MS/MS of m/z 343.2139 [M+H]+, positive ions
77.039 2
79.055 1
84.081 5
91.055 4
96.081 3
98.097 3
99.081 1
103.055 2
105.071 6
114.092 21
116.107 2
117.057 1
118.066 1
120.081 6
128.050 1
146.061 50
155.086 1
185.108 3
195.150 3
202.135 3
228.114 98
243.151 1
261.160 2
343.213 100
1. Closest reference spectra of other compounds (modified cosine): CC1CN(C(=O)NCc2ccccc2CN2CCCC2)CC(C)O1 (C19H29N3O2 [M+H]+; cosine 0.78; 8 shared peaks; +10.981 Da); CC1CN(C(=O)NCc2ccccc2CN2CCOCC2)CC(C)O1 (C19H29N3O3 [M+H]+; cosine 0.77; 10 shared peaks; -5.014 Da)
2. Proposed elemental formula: C19H26N4O2
3. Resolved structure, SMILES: c1cnc(C)n1Cc1cccc(CNC(=O)N2CCCC2(C)CO)c1
4. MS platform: Bruker timsTOF Pro 2
5. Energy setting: stepped 20/40/60 eV
6. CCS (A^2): 176.3
